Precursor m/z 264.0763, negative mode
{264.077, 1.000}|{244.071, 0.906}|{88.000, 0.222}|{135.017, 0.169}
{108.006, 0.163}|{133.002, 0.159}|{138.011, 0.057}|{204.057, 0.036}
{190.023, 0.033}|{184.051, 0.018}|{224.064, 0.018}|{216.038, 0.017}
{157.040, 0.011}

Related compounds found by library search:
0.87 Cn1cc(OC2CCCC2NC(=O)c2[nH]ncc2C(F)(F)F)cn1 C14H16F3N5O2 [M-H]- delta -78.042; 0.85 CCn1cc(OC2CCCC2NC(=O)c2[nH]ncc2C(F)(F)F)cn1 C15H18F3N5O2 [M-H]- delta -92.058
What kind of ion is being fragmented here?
[M-H]-
Formula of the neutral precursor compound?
C10H11F4N3O
Structure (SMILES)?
O=C(c1[nH]ncc1C(F)(F)F)N1CCC(F)CC1
Instrument:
Bruker timsTOF Pro 2
CE:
20/40/60 eV combined
Collision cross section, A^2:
161.8
